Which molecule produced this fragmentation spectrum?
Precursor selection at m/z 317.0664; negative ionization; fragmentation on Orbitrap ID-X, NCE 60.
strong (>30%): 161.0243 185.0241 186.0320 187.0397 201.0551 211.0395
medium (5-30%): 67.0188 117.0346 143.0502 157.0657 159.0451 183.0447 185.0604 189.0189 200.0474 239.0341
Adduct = [M-H]-
Formula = C16H14O7
Name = Nanaomycin E
Smiles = CC1OC(CC(=O)O)CC23OC12C(=O)c1c(O)cccc1C3=O
Main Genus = Streptomyces
